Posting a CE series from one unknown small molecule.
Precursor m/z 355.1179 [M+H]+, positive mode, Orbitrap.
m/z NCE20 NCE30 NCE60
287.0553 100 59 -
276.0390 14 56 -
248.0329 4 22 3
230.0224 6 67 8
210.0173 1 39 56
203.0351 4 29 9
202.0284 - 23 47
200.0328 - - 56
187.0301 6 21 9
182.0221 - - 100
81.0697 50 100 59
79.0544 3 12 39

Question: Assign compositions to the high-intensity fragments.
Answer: 287.0553 C11H7F4N4O+, 276.0390 C13H5F3N3O+, 81.0697 C6H9+, 79.0544 C6H7+
Question: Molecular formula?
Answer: C16H14F4N4O
Question: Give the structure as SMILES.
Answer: CC1=CCN(C(=O)c2nnn(-c3ccc(F)cc3)c2C(F)(F)F)CC1
